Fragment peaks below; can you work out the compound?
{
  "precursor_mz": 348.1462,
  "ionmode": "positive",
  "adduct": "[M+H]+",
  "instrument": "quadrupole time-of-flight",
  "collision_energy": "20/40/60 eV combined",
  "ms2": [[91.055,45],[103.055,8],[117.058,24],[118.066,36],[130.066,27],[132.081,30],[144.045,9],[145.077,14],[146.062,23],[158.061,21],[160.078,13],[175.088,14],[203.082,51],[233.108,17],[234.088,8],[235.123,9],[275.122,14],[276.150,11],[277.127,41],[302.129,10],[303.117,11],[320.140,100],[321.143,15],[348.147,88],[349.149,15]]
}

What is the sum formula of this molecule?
C19H17N5O2
Please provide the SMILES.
Cc1cccc(-n2cc(C(=O)N3CCNC(=O)c4ccccc43)nn2)c1
